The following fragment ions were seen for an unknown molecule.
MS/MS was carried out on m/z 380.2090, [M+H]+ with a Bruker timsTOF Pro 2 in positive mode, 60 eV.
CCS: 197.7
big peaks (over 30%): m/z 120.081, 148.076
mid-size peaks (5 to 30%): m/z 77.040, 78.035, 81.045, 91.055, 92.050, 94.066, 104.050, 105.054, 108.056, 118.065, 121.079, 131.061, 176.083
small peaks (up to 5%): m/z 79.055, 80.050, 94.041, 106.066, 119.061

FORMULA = C21H25N5O2
SMILES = CCN(C(=O)c1ccc(N2CCCC2)nn1)C1CCN(c2ccccc2)C1=O
